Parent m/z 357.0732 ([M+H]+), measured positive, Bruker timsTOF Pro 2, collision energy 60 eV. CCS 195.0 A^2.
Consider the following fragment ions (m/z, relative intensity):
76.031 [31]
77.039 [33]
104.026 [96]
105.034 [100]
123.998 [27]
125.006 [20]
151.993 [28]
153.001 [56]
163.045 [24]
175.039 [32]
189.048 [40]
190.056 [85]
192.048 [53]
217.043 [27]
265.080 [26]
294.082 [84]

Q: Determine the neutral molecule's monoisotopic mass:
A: 356.0653
Q: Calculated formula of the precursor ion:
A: C18H17N2O2S2+
Q: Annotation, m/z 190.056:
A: C10H10N2S+
Q: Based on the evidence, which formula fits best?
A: C18H16N2O2S2
Q: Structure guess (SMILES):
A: CS(=O)c1ccc(C(=O)Nc2ccc3nc(C4CC4)sc3c2)cc1
